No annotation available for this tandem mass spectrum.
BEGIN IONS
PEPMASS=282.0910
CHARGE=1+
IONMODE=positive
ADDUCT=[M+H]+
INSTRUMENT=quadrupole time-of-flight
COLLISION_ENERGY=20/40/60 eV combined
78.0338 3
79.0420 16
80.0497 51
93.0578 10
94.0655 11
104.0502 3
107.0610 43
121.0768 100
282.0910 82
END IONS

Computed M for [M+H]+: 282.0910 - 1.0073 = 281.0837
Entry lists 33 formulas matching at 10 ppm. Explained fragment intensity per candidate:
C10H9F2N7O +0.2 ppm, 100%
C12H15N3O3S +1.1 ppm, 100%
C12H13ClFN5 -2.2 ppm, 100%
C13H8FN7 +4.3 ppm, 100%
The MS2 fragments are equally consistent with C12H15N3O3S and with C13H8FN7; C12H15N3O3S is the formula (+1.1 ppm, RDBE 7).
Sub-formulas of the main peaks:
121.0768 C7H9N2+, loss of C5H7NO3S
107.0610 C6H7N2+, loss of C6H9NO3S
104.0502 C7H6N+, loss of C5H10N2O3S
94.0655 C6H8N+, loss of C6H8N2O3S
93.0578 C6H7N+, loss of C6H9N2O3S
80.0497 C5H6N+, loss of C7H10N2O3S
79.0420 C5H5N+, loss of C7H11N2O3S
Possible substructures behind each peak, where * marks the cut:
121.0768 *N(C)Cc1ccncc1
107.0610 *N(*)Cc1ccncc1
94.0655 *Cc1ccncc1
93.0578 *Cc1ccncc1
Correct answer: Cc1noc(C)c1S(=O)(=O)N(C)Cc1ccncc1 with formula C12H15N3O3S
